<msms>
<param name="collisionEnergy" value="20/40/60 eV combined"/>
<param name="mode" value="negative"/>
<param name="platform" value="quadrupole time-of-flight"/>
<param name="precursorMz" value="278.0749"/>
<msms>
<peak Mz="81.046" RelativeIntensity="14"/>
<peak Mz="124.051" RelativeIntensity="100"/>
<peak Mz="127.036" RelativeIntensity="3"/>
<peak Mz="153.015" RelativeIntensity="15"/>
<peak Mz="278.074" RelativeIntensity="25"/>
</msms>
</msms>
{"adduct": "[M-H]-", "neutral_mass": "279.0819", "precursor_ion": "C13H10F2N3O2-", "fragments": "153.015 C8H3F2O-, 124.051 C5H6N3O-, 81.046 C4H5N2-", "formula": "C13H11F2N3O2", "rdbe": "9", "smiles": "Cc1cc(NC(=O)Cc2ccc(F)c(F)c2)nc(=O)[nH]1"}
